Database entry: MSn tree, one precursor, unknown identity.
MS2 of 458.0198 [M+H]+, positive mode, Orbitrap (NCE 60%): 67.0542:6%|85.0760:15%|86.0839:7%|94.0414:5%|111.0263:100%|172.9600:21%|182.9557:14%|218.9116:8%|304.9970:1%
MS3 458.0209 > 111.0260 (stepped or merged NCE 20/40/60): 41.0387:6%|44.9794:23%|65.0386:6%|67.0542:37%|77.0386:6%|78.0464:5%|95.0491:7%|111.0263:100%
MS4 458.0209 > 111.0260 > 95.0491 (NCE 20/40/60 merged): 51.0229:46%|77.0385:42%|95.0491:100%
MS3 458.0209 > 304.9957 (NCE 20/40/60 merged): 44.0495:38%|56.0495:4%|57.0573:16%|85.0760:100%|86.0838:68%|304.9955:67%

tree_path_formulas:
C17H21BrN3O3S2+ -(C11H14BrN3O3S)-> C6H7S+
C17H21BrN3O3S2+ -(C7H7NOS)-> C10H14BrN2O2S+
- Chemical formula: C17H20BrN3O3S2
- Proposed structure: CC(NC(=O)N1CCN(S(=O)(=O)c2cccc(Br)c2)CC1)c1cccs1
